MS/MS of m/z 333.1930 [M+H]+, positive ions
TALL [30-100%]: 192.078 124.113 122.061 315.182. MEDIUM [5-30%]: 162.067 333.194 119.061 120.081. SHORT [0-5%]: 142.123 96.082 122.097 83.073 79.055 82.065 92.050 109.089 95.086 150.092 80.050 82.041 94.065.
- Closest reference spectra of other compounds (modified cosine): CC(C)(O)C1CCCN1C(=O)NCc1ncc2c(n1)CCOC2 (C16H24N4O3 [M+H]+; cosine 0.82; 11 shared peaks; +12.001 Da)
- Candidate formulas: C17H24N4O3 (+2.7 ppm), C11H26F2N4O5 (-4.2 ppm), C12H25ClN8O (+5.2 ppm); 24 CHNOPSFCl formulas within 10 ppm
- Molecular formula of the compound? C17H24N4O3
- Connectivity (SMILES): O=C(NCc1ncc2c(n1)CCOC2)N1CCCC(O)(C2CC2)C1
- Which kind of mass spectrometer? Bruker timsTOF Pro 2
- Which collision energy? 20/40/60 eV combined
- Collision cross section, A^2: 182.2
